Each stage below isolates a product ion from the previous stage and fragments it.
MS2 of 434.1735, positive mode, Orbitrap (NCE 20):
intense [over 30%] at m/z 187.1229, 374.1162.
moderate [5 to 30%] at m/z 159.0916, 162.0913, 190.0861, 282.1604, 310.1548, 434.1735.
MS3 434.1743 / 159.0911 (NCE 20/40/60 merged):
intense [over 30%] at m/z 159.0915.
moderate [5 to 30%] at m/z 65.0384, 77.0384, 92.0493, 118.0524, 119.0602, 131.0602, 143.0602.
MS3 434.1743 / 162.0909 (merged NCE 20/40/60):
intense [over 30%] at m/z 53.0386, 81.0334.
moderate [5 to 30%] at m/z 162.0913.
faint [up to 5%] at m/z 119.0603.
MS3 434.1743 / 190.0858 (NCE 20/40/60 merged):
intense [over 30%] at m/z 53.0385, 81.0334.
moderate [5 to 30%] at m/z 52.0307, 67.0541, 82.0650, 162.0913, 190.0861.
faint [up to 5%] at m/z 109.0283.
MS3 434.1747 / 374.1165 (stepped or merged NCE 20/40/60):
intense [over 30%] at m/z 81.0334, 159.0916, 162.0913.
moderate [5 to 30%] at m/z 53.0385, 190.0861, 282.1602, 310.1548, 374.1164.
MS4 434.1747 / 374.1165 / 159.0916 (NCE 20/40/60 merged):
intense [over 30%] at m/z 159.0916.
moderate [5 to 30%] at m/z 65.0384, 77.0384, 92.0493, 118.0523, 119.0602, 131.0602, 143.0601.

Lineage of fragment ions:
C21H28N3O5S+, minus C11H17NO5S gives C10H11N2+
C21H28N3O5S+, minus C11H16N2O4S gives C10H12NO+
C21H28N3O5S+, minus C10H16N2O3S gives C11H12NO2+
C21H28N3O5S+, minus C3H8O gives C18H20N3O4S+, minus C8H9NO4S gives C10H11N2+
- What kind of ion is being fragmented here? [M+H]+
- Which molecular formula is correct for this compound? C21H27N3O5S
- Output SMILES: CC(C)OCc1ccc(C(=O)N2CCC(N3c4ccccc4N(C)S3(=O)=O)CC2)o1
